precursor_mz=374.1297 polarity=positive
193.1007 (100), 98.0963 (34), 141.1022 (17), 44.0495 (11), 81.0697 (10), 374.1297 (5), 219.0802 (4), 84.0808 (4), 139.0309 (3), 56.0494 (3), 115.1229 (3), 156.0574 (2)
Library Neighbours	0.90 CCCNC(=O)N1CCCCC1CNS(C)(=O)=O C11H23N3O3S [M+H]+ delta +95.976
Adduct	[M+H]+
Candidate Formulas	C16H24ClN3O3S (-0.7 ppm), C11H18F3N5O6 (+4.0 ppm), C9H20F5N5O3S (+4.6 ppm), C12H22F6NO3P (-4.6 ppm), C14H23N5O3S2 (-4.8 ppm); 50 CHNOPSFCl formulas within 5 ppm
Formula	C16H24ClN3O3S
Fragments	193.1007 C7H17N2O2S+; 141.1022 C7H13N2O+; 139.0309 C8H8Cl+; 98.0963 C6H12N+; 84.0808 C5H10N+; 81.0697 C6H9+; 56.0494 C3H6N+; 44.0495 C2H6N+
Diagnostic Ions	84.0808 = tetrahydropyridinium (piperidine type)
Groups	sulfonamide, urea, benzene ring, piperidine, aryl chloride
Smiles	C1CCC(CNS(C)(=O)=O)N(C(=O)NCCc2ccc(Cl)cc2)C1
Instrument	Orbitrap ID-X
Collision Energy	stepped or merged NCE 15/20/60
